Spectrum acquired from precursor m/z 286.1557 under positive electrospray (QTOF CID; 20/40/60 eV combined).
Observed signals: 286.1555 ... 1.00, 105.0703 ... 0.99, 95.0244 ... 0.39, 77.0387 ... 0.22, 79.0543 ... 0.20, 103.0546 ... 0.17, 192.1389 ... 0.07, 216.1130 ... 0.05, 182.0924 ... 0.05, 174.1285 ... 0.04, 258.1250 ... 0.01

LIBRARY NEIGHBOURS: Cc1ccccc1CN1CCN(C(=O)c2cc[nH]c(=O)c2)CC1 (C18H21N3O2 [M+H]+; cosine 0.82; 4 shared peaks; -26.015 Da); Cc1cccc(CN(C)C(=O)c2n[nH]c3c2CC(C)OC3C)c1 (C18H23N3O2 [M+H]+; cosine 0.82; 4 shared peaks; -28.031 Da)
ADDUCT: [M+H]+
NEUTRAL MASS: 285.1477
FORMULA: C16H19N3O2
FRAGMENTS: 216.1130 C12H14N3O+, 192.1389 C12H18NO+, 182.0924 C8H12N3O2+, 105.0703 C8H9+, 103.0546 C8H7+, 95.0244 C4H3N2O+, 79.0543 C6H7+, 77.0387 C6H5+
SMILES: c1cc(C(=O)N(CCc2ccccc2)C2CCOC2)n[nH]1
